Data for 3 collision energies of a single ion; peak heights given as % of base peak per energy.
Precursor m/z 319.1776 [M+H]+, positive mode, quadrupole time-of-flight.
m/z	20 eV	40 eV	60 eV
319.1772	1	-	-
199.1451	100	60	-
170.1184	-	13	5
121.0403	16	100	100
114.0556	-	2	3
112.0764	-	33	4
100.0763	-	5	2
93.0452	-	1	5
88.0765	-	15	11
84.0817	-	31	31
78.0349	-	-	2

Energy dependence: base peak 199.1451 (C10H19N2O2+) at low CE -> 121.0403 (C6H5N2O+) at high CE.
Formula: C16H22N4O3
Smiles: O=C(Nc1ccncc1)N1CCCC(C(=O)N2CCOCC2)C1
